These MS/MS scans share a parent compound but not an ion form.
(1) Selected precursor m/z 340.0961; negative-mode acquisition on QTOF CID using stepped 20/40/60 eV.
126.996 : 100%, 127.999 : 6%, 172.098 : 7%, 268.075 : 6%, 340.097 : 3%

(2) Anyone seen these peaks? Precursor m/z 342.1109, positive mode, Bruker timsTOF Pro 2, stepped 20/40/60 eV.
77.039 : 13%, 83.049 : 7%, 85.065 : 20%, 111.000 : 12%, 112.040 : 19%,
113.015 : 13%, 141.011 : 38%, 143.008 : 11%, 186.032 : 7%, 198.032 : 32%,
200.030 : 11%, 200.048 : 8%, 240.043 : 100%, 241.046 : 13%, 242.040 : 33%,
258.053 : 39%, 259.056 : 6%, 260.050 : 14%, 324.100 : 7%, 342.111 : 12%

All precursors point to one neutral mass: 341.1034 from 340.0961 as [M-H]-; 341.1036 from 342.1109 as [M+H]+.
{"formula": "C16H20ClNO5", "fragments": "from the [M+H]+ precursor, 258.053 C11H13ClNO4+, 240.043 C11H11ClNO3+, 198.032 C9H9ClNO2+, 141.011 C7H6ClO+, 85.065 C5H9O+", "smiles": "O=C(O)CCN(C(=O)COc1ccccc1Cl)C1CCOCC1"}
